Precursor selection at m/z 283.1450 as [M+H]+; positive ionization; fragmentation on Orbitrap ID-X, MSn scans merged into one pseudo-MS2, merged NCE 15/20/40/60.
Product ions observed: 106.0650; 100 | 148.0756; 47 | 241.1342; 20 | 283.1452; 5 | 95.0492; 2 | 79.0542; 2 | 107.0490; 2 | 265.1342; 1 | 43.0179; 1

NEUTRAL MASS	282.1368
FORMULA	C17H18N2O2
FRAGMENTS	241.1342 C15H17N2O+, 148.0756 C9H10NO+, 106.0650 C7H8N+
NEUTRAL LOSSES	C2H2O (ketene) to 241.1342
SMILES	CC(=O)Nc1ccc(Cc2ccc(NC(C)=O)cc2)cc1
NAME	4',4''-Methylenebis(acetanilide)
